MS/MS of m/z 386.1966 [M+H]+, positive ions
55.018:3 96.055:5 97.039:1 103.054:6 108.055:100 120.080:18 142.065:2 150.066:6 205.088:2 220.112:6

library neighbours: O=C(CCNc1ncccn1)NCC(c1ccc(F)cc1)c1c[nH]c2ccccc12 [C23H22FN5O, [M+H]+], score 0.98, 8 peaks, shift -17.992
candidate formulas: C20H29F2NO2S (+1.6 ppm), C23H23N5O (-2.4 ppm), C17H27F4NO4 (+4.4 ppm), C17H36ClNO2S2 (+4.5 ppm); 29 CHNOPSFCl formulas within 5 ppm
formula: C23H23N5O
groups: amide; benzene ring; indole; pyrimidine
smiles: O=C(CCNc1ncccn1)NCC(c1ccccc1)c1c[nH]c2ccccc12
instrument: Orbitrap ID-X
collision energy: NCE 60%
